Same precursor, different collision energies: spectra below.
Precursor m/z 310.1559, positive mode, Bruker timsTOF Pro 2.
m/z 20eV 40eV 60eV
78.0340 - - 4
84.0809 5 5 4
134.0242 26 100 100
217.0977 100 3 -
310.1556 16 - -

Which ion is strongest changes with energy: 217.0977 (C12H13N2O2+) at the low end, 134.0242 (C7H4NO2+) at the high end.
In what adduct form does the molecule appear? [M+H]+. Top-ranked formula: C18H19N3O2. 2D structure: Cc1oc(C#N)cc1C(=O)N1CCCC(Nc2ccccc2)C1. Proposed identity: 5-methyl-4-[3-(phenylamino)piperidine-1-carbonyl]furan-2-carbonitrile.
